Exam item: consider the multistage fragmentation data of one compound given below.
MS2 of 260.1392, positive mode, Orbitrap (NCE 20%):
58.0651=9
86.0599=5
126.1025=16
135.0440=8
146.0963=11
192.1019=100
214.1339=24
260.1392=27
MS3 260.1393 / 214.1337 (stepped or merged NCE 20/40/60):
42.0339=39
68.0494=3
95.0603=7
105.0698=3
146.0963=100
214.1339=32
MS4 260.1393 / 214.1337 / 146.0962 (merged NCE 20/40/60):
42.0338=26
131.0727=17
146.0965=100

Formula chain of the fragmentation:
C14H18N3O2+, minus CH2O2 gives C13H16N3+, minus C3H4N2 gives C10H12N+
- Adduct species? [M+H]+
- Write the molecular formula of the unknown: C14H17N3O2
- Structure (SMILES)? CN(CCn1cccn1)C(C(=O)O)c1ccccc1
